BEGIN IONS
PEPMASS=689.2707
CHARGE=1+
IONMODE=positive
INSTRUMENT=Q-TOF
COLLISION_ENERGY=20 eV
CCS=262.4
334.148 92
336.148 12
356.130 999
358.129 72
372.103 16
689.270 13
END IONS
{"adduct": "[2M+Na]+", "formula": "C18H23NO3S", "precursor_ion": "C36H46N2NaO6S2+", "fragments": "356.130 C18H23NNaO3S+"}
